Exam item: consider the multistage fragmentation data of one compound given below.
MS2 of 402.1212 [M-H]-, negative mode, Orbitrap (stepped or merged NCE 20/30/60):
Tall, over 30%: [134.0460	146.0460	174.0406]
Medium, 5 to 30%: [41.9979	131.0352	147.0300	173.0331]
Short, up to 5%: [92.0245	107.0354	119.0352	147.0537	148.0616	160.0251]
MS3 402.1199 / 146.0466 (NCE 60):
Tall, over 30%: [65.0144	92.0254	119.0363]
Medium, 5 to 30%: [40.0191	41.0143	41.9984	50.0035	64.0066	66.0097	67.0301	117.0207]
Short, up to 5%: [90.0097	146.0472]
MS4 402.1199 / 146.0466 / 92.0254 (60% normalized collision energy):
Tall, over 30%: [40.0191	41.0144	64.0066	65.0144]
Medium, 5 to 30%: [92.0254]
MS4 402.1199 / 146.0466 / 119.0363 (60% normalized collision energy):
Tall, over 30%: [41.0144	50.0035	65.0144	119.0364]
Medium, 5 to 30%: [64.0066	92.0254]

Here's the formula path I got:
C21H16N5O4-, minus C15H12O4 gives C6H4N5-, minus C2H2N2 gives C4H2N3-
C21H16N5O4-, minus C15H12O4 gives C6H4N5-, minus CHN gives C5H3N4-
1. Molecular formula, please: C21H17N5O4
2. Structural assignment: O=C(O)Cn1cnc2c(NC(=O)OC(c3ccccc3)c3ccccc3)ncnc21
